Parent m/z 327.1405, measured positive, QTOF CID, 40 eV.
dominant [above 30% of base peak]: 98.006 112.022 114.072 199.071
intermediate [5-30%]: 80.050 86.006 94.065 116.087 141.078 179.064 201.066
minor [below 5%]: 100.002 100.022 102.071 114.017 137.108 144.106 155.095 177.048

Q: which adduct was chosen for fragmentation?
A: [M+H]+
Q: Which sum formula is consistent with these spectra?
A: C13H19FN6OS
Q: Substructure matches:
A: tertiary amine, pyrrolidine, thiazole
Q: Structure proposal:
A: CN(Cc1nc(=O)[nH][nH]1)CC1CC(F)CN1Cc1nccs1
